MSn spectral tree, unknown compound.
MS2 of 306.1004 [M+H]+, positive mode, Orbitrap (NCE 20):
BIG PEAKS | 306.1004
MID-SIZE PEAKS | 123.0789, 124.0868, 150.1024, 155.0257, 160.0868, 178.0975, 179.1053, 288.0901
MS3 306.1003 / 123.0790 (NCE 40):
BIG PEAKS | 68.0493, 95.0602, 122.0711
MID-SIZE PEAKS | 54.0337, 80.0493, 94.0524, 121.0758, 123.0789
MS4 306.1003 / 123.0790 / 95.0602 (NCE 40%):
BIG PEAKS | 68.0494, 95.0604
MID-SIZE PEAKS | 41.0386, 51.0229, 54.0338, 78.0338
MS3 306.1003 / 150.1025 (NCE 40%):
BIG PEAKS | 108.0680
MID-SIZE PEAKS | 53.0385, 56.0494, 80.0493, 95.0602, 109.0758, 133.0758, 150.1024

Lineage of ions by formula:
C15H17ClN3O2+, minus C9H8ClO2 gives C6H9N3+, minus CH2N gives C5H7N2+
C15H17ClN3O2+, minus C7H5ClO2 gives C8H12N3+
{"formula": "C15H16ClN3O2", "smiles": "Cc1cc(CNC(=O)C(C)Oc2cccc(Cl)c2)ncn1"}
